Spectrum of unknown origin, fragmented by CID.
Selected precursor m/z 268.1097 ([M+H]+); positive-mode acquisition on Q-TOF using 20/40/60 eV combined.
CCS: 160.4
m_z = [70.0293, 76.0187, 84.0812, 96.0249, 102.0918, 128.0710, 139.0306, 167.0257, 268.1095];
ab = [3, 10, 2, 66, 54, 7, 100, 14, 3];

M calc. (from [M+H]+): 268.1097 - 1.0073 = 267.1024 Da
Neutral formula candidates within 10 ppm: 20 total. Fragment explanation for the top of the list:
C12H14FN3O3 +1.9 ppm, 100%
C15H13N3O2 +6.2 ppm, 74%
C7H17N5O4S +8.6 ppm, 96%
Fragments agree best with C12H14FN3O3, which has 7 rings plus double bonds and a +1.9 ppm error.
Consistent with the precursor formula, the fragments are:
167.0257 C7H4FN2O2+, loss of C5H11NO
139.0306 C6H4FN2O+, loss of C6H11NO2
102.0918 C5H12NO+, loss of C7H3FN2O2
96.0249 C5H3FN+, loss of C7H12N2O3
76.0187 C5H2N+, loss of C7H13FN2O3
These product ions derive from CC1CN(C(=O)C(=O)Nc2ccc(F)cn2)CCO1, molecular formula C12H14FN3O3.
